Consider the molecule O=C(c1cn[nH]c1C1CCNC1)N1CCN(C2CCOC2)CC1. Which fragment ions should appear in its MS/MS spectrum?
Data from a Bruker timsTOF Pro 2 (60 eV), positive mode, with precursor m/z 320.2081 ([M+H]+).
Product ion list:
164.082;31 [C8H10N3O+]
157.134;10 [C8H17N2O+]
147.056;41 [C8H7N2O+]
146.072;53 [C8H8N3+]
136.052;19 [C6H6N3O+]
135.056;35 [C7H7N2O+]
129.102;8 [C6H13N2O+]
119.061;100 [C7H7N2+]
118.052;6 [C7H6N2+]
118.041;9 [C6H4N3+]
117.045;23 [C7H5N2+]
109.040;7 [C5H5N2O+]
107.061;24 [C6H7N2+]
92.050;58 [C6H6N+]
80.050;17 [C5H6N+]
